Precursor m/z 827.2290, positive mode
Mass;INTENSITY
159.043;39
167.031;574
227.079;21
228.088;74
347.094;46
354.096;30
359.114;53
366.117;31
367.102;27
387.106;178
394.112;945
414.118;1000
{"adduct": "[2M+H]+", "neutral_mass": "413.1100", "formula": "C20H14F3N5O2", "smiles": "c1cc(-n2ncc3c(=O)[nH]cnc32)ccc1NC(=O)Cc1cccc(C(F)(F)F)c1", "name": "N-(4-{4-oxo-1H,4H,5H-pyrazolo[3,4-d]pyrimidin-1-yl}phenyl)-2-[3-(trifluoromethyl)phenyl]acetamide", "instrument": "Bruker timsTOF Pro 2", "collision_energy": "60 eV", "ccs": "276.8"}
